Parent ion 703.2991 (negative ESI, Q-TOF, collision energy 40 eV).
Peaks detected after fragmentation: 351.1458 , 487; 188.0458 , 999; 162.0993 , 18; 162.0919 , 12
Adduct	[2M-H]-
Formula	C19H20N4O3
Smiles	Cc1[nH]c2ccnn2c(=O)c1CC(=O)N1CCC(C)c2cccc(O)c21
